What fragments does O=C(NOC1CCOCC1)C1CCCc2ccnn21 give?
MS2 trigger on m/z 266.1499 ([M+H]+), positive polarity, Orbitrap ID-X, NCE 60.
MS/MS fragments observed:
41.038 5 C3H5+
43.018 7 C2H3O+
53.038 5 C4H5+
55.054 9 C4H7+
57.070 5 C4H9+
65.038 2 C5H5+
67.054 18 C5H7+
69.044 3 C3H5N2+
80.049 8 C5H6N+
81.044 23 C4H5N2+
81.057 6 C5H7N+
94.065 34 C6H8N+
95.049 6
99.055 3
104.049 4 C7H6N+
105.044 2 C6H5N2+
106.052 4 C6H6N2+
119.060 3 C7H7N2+
121.076 100 C7H9N2+
